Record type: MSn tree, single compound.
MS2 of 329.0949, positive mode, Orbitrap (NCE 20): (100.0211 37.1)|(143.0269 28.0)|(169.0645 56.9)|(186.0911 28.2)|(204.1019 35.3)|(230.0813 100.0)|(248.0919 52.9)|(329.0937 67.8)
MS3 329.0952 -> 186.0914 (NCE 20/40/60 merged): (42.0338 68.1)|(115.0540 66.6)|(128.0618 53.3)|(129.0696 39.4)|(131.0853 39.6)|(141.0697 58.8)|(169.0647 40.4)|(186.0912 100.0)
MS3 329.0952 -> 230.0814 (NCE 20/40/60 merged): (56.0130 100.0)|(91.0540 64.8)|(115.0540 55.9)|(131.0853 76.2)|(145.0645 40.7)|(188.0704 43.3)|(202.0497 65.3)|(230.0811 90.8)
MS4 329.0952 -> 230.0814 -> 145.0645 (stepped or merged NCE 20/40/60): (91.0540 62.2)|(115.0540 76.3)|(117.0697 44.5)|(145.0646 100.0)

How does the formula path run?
C17H17N2O3S+ -(C5H5NO2S)-> C12H12NO+
C17H17N2O3S+ -(C4H5NS)-> C13H12NO3+ -(C3H3NO2)-> C10H9O+
Adduct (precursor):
[M+H]+
Formula:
C17H16N2O3S
Any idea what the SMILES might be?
O=C1OC2(CCN(C(=O)Nc3cccs3)CC2)c2ccccc21
